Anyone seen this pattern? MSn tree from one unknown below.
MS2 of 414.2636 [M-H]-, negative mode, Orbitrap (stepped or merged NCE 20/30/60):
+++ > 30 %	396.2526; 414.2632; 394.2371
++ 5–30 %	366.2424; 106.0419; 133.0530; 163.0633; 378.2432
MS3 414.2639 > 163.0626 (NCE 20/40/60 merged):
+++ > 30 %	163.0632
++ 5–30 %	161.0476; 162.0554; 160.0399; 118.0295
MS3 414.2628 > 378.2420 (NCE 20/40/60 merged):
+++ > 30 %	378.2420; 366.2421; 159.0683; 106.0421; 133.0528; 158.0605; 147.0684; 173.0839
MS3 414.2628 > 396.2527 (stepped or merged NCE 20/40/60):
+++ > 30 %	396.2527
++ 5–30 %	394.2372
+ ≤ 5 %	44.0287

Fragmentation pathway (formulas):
C25H36NO4- -(C16H27O2)-> C9H9NO2-
C25H36NO4- -(H4O2)-> C25H32NO2-
C25H36NO4- -(H2O)-> C25H34NO3-
1. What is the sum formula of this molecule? C25H37NO4
2. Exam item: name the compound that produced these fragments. salmeterol
3. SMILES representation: OCc1cc(C(O)CNCCCCCCOCCCCc2ccccc2)ccc1O
